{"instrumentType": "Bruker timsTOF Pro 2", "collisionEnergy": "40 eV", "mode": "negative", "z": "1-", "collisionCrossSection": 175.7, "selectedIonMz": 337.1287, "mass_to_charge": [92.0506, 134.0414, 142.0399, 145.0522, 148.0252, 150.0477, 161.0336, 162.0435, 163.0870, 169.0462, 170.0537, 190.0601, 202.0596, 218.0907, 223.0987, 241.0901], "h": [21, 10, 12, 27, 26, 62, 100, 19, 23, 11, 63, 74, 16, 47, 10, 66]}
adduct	[M-H]-
formula	C16H17F3N4O
smiles	O=C(CCN1CCc2[nH]nc(C(F)(F)F)c2C1)Nc1ccccc1
name	N-phenyl-3-[3-(trifluoromethyl)-1H,4H,5H,6H,7H-pyrazolo[4,3-c]pyridin-5-yl]propanamide
